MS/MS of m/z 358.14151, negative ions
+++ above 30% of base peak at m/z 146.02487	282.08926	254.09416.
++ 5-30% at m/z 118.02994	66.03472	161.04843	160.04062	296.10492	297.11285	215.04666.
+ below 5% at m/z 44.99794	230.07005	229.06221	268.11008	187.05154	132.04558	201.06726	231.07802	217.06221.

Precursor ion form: [M+HCOO]-. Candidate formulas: C10H19N9OS (-0.1 ppm), C10H25ClN5O2P (-0.4 ppm), C8H21FN7O3P (+1.8 ppm), C17H19N3O3 (+2.1 ppm); 16 CHNOPSFCl formulas within 5 ppm. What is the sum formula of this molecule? C17H19N3O3. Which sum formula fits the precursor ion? C18H20N3O5-. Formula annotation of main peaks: 296.10492 C16H14N3O3-; 282.08926 C15H12N3O3-; 254.09416 C14H12N3O2-; 215.04666 C11H7N2O3-; 161.04843 C9H7NO2-; 160.04062 C9H6NO2-; 118.02994 C7H4NO-; 66.03472 C4H4N-. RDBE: 10. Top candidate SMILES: c1c(C(=O)NCCn2cccc2)[nH]c2cc(OC)c(OC)cc12. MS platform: Orbitrap ID-X. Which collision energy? NCE 60.
